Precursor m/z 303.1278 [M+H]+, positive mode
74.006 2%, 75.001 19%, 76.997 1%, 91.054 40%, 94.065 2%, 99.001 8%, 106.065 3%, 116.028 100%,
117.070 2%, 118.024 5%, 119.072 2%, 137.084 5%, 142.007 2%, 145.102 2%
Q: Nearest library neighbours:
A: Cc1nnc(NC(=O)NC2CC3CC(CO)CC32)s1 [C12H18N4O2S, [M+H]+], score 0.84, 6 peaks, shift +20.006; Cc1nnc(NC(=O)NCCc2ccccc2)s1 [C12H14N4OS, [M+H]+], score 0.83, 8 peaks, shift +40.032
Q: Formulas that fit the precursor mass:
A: C15H18N4OS (+1.3 ppm), C12H24F2O2S2 (+6.4 ppm), C16H19N2O2P (+7.0 ppm), C9H23ClN4O3S (+8.6 ppm), C12H22N4OS2 (-9.9 ppm); 40 CHNOPSFCl formulas within 10 ppm
Q: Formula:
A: C15H18N4OS
Q: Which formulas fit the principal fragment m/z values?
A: 116.028 C3H6N3S+, 99.001 C3H3N2S+, 91.054 C7H7+
Q: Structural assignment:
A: Cc1nnc(NC(=O)NC(Cc2ccccc2)C2CC2)s1
Q: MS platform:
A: Bruker timsTOF Pro 2
Q: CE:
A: 40 eV
Q: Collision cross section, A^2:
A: 167.1
